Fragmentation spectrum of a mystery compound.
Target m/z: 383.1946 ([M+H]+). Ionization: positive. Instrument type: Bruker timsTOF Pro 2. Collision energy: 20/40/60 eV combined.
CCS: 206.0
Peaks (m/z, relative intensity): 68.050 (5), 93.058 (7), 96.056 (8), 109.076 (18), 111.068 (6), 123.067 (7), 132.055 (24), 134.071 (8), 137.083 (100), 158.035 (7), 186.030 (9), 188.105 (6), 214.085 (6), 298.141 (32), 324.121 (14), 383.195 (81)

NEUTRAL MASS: 382.1866
FORMULA: C18H22N8O2
RDBE: 12
SMILES: CC(C)NC(=O)Nc1ccc(-c2noc(C3Cn4cnnc4CN3C)n2)cc1
